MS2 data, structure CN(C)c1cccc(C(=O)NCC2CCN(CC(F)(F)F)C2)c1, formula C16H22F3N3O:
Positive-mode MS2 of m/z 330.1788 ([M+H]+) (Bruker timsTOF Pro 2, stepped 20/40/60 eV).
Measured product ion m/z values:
strong (>30%): 120.0819 148.0768 330.1794
medium (5-30%): 77.0400 91.0555 105.0583
weak (<5%): 79.0556 104.0506
CCS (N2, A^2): 174.4
